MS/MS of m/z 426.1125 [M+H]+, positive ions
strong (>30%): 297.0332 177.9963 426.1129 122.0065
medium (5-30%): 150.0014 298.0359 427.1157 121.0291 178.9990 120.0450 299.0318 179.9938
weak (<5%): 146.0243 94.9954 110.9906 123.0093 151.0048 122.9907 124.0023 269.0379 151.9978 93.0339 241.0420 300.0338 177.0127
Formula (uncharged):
C21H19N3O5S
Formula, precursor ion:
C21H20N3O5S+
Canonical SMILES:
c1(NC(=O)c2ncoc2-c2cccs2)ccc(C(=O)N2CCC(C(=O)O)CC2)cc1
Which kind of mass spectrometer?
Bruker timsTOF Pro 2
CE:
20/40/60 eV combined
CCS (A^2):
210.5
